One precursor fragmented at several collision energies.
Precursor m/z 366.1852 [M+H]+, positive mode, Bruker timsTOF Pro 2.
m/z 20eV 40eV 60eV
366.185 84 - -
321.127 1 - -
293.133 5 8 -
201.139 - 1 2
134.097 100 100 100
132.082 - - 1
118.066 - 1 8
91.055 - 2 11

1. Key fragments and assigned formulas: 134.097 C9H12N+, 91.055 C7H7+
2. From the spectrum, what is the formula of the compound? C18H27N3O3S
3. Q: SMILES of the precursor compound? CN(C)C(C(=O)N1CCCC(N2CCCS2(=O)=O)C1)c1ccccc1
